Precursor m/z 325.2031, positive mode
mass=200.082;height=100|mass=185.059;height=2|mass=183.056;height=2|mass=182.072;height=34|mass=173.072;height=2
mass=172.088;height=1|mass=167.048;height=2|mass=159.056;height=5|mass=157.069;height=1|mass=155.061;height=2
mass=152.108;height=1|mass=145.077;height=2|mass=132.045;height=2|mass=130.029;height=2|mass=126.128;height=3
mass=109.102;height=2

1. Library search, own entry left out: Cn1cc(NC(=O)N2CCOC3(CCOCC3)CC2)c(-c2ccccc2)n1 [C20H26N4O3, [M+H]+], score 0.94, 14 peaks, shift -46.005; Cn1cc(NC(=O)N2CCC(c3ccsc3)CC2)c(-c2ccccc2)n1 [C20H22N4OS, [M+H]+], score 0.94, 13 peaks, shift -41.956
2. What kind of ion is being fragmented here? [M+H]+
3. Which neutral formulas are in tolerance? C19H24N4O (+2.5 ppm), C9H22F2N10O (+3.7 ppm), C13H26F2N4O3 (-4.5 ppm), C15H30ClFN2O2 (-6.7 ppm); 24 CHNOPSFCl formulas within 10 ppm
4. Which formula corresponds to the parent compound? C19H24N4O
5. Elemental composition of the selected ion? C19H25N4O+
6. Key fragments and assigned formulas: 200.082 C11H10N3O+; 182.072 C11H8N3+; 126.128 C8H16N+
7. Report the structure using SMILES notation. Cn1cc(NC(=O)N2CCC3(CCCC3)C2)c(-c2ccccc2)n1
8. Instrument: Bruker timsTOF Pro 2
9. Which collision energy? 40 eV
10. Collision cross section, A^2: 187.9
